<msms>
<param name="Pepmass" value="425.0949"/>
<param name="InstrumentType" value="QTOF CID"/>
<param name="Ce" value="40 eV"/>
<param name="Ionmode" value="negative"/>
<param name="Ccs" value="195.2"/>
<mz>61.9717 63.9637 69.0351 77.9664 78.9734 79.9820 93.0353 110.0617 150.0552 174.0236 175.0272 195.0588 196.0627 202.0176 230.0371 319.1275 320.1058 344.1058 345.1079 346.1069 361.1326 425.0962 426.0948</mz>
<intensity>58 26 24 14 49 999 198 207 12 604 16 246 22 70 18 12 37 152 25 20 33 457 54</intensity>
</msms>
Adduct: [M-H]-
Neutral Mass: 426.1016
Precursor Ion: C19H22ClN2O5S-
Fragments: 195.0588 C11H12ClO-; 174.0236 C6H8NO3S-; 110.0617 C6H8NO-; 93.0353 C6H5O-; 79.9820 H2NO2S-
Formula: C19H23ClN2O5S
Rdbe: 9
Groups: amide, sulfonamide, benzene ring, furan, aryl chloride
Smiles: Cc1oc(C)c(S(N)(=O)=O)c1C(=O)NCC1(c2cccc(Cl)c2)CCOCC1
